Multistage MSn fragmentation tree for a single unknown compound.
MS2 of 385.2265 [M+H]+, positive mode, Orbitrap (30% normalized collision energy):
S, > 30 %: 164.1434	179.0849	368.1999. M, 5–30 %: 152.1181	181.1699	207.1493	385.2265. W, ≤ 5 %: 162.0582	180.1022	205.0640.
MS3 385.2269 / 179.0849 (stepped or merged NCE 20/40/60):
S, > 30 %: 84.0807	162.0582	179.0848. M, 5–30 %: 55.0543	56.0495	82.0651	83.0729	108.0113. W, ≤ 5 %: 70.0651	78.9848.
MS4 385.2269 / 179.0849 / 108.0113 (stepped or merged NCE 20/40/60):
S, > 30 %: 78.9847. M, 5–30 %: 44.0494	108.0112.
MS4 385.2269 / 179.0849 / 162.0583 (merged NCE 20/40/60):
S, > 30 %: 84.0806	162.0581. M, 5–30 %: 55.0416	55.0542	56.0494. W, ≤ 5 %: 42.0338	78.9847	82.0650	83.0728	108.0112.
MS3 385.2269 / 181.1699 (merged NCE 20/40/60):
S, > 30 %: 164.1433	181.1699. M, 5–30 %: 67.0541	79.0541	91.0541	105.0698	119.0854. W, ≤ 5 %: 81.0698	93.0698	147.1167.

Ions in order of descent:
C18H33N4O3S+, minus C12H18N2O gives C6H15N2O2S+, minus C4H9N gives C2H6NO2S+
C18H33N4O3S+, minus C12H18N2O gives C6H15N2O2S+, minus H3N gives C6H12NO2S+
C18H33N4O3S+, minus C7H12N2O3S gives C11H21N2+
FORMULA: C18H32N4O3S
SMILES: C(=O)(NCC1CCCN1S(C)(=O)=O)NCC1(N)C2CC3CC(C2)CC1C3
